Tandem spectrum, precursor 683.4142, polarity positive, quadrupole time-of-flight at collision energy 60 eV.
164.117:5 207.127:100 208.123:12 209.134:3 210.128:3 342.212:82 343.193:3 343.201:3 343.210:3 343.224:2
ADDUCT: [2M+H]+
NEUTRAL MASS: 341.2027
FORMULA: C16H25F2N5O
FRAGMENTS: 164.117 C9H14N3+
SMILES: CC(C)c1nnc2n1CC(NC(=O)N1CCC(F)(F)C(C)C1)CC2
